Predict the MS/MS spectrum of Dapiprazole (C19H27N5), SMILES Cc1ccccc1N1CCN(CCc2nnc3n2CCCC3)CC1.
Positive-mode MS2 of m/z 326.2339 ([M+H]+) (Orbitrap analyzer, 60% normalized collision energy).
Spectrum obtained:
MZ,Rel. Int.,assignment
42.0338,7,C2H4N+
70.0649,100,C4H8N+
118.0650,13,C8H8N+
130.0652,2,C9H8N+
131.0729,8,C9H9N+
146.0964,75,C10H12N+
150.1026,3,C8H12N3+
174.1154,28,C11H14N2+
189.1389,29,C12H17N2+
